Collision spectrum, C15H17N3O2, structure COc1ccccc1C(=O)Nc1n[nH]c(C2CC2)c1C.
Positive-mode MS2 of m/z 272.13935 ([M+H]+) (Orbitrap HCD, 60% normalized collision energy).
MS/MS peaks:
# tall
95.04889 [C6H7O+] 135.04382 [C8H7O2+]
# medium
77.03831 [C6H5+] 79.05395 [C6H7+] 92.02544 105.04444 [C6H5N2+]
# short
53.03841 105.03331 [C7H5O+] 107.04885 [C7H7O+] 138.03091
